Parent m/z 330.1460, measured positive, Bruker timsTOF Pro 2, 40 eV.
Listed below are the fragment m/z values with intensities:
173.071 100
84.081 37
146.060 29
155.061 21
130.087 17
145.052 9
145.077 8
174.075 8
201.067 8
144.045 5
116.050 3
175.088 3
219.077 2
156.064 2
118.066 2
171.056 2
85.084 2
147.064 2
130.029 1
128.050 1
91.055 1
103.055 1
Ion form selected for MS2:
[M+H]+
Neutral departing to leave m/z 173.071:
C7H11NO3
Peaks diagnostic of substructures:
84.081 = tetrahydropyridinium (piperidine type)
Give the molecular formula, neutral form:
C17H19N3O4
Contained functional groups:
carboxylic acid, amide, benzene ring, piperidine
Molecular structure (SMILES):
Cn1nc(CC(=O)N2CCCCC2C(=O)O)c2ccccc2c1=O
